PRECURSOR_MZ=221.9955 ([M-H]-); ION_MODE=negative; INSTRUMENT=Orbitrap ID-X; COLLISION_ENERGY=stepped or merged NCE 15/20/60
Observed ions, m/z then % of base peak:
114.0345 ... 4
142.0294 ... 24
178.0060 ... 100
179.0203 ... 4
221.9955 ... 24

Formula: C10H6ClNO3
Smiles: O=C(O)c1cc(=O)c2ccc(Cl)cc2[nH]1
Name: 7-Chlorokynurenic acid
